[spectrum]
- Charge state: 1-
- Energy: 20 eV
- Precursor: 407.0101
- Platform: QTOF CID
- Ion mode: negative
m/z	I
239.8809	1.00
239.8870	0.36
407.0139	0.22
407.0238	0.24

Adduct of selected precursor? [M-H]-
Identify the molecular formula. C14H21BrN2O3S2
Annotated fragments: 239.8809 C4H3BrNO2S2-
Double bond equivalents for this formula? 5
Compound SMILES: NS(=O)(=O)c1cc(C(=O)NCC2CCCCCCC2)sc1Br
Name: 5-bromo-N-(cyclooctylmethyl)-4-sulfamoylthiophene-2-carboxamide
